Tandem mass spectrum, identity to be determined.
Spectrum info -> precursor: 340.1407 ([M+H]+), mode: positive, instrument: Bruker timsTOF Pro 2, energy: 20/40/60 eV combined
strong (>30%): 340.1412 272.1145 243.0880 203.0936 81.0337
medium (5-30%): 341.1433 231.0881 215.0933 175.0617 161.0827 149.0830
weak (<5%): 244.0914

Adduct [M+H]+ -> M = 340.1407 - 1.0073 = 339.1334 Da
Elemental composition C17H17N5O3 (+0.8 ppm, RDBE 12), picked from 49 formulas within 10 ppm.
Fragment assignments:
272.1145 C13H14N5O2+, loss of C4H4O
243.0880 C12H11N4O2+, loss of C5H7NO
231.0881 C11H11N4O2+, loss of C6H7NO
215.0933 C11H11N4O+, loss of C6H7NO2
203.0936 C10H11N4O+, loss of C7H7NO2
161.0827 C8H9N4+, loss of C9H9NO3
81.0337 C5H5O+, loss of C12H13N5O2
Likely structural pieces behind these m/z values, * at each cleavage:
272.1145 *CN1CC(C(=O)Nc2cnc3[nH]nc(C)c3c2)CC1=O
243.0880 *CC(CC(*)=O)C(=O)Nc1cnc2[nH]nc(C)c2c1
231.0881 *C(=O)CC(*)C(=O)Nc1cnc2[nH]nc(C)c2c1
215.0933 *CC(C*)C(=O)Nc1cnc2[nH]nc(C)c2c1
These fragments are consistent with 1-[(furan-2-yl)methyl]-N-{3-methyl-1H-pyrazolo[3,4-b]pyridin-5-yl}-5-oxopyrrolidine-3-carboxamide, C17H17N5O3 (Cc1n[nH]c2ncc(NC(=O)C3CC(=O)N(Cc4ccco4)C3)cc12).
